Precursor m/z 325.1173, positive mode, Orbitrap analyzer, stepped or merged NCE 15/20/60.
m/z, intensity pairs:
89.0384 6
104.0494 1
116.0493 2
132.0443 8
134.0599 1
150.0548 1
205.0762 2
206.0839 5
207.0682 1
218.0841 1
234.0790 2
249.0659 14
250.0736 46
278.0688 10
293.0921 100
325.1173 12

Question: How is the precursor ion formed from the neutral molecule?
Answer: [M+H]+
Question: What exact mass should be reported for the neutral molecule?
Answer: 324.1110
Question: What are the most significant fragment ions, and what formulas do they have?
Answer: 293.0921 C17H13N2O3+, 278.0688 C16H10N2O3+, 250.0736 C15H10N2O2+, 249.0659 C15H9N2O2+, 206.0839 C14H10N2+, 89.0384 C7H5+
Question: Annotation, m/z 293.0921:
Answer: C17H13N2O3+
Question: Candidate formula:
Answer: C18H16N2O4
Question: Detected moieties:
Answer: ester; phenol; methoxy; benzene ring; imidazole
Question: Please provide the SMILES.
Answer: COC(=O)c1ncn(-c2ccc(OC)cc2)c1-c1ccccc1O
